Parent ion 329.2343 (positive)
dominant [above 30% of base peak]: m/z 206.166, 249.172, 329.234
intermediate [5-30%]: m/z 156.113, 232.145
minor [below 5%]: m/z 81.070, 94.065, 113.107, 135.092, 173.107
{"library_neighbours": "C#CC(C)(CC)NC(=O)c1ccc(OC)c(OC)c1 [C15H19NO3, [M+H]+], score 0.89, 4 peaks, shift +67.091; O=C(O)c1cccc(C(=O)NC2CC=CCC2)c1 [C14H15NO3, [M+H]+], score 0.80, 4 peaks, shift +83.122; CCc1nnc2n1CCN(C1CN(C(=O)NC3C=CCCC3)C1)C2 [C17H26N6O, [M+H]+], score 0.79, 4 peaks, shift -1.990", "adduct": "[M+H]+", "formula": "C19H28N4O", "precursor_ion": "C19H29N4O+", "fragments": "249.172 C13H21N4O+, 232.145 C13H18N3O+, 206.166 C12H20N3+, 156.113 C7H14N3O+, 94.065 C6H8N+", "rdbe": "8", "smiles": "CN(Cc1cccnc1)CC1CCN(C(=O)NC2C=CCCC2)C1", "instrument": "Bruker timsTOF Pro 2", "collision_energy": "20 eV", "ccs": "180.4"}
